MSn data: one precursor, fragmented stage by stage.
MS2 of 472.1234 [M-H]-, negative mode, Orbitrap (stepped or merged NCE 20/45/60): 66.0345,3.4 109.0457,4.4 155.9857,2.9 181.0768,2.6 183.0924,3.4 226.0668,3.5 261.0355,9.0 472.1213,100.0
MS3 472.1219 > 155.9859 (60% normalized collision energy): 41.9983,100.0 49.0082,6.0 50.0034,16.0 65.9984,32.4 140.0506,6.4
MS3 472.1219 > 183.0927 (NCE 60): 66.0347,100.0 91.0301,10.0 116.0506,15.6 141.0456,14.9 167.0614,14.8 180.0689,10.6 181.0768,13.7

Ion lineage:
C27H20ClFN3O2- -(C15H9ClFNO2)-> C12H11N2-
- Composition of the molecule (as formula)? C27H21ClFN3O2
- What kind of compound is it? Benzene and substituted derivatives / Anilides
- SMILES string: Cc1ccc(F)cc1C(=O)Nc1ccc(C(=O)N2Cc3cccn3Cc3ccccc32)c(Cl)c1
- Known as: Lixivaptan
